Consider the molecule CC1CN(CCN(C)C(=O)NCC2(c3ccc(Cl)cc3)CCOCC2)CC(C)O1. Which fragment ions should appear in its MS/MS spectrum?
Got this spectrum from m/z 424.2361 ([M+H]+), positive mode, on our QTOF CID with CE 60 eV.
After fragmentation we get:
pic 101.0715 / 100
pic 125.0158 / 60
pic 142.1232 / 34
pic 163.0313 / 8
pic 113.0714 / 6
pic 128.0622 / 6
pic 165.0469 / 6
pic 129.0702 / 5
pic 130.0772 / 5
pic 84.0815 / 5
pic 144.0934 / 4
pic 127.0547 / 4
pic 156.0933 / 3
pic 116.1077 / 3
pic 98.0971 / 3
pic 151.0314 / 3
CCS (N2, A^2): 200.6
